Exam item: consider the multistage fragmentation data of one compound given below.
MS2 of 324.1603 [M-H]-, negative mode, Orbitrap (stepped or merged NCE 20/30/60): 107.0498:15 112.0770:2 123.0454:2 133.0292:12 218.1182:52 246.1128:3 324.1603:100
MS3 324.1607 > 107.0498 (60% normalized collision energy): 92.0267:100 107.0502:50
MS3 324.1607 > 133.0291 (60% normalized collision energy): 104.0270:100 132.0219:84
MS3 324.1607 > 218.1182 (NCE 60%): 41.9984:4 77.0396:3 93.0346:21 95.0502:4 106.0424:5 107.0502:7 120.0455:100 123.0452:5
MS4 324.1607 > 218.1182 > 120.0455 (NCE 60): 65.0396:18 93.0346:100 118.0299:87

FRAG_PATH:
C20H22NO3- -(C13H15NO2)-> C7H7O-
C20H22NO3- -(C12H17NO)-> C8H5O2-
C20H22NO3- -(C7H6O)-> C13H16NO2- -(C6H10O)-> C7H6NO-
Formula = C20H23NO3
Smiles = O=C(Cc1ccc(O)cc1)N1CCCC1CC(O)c1ccccc1
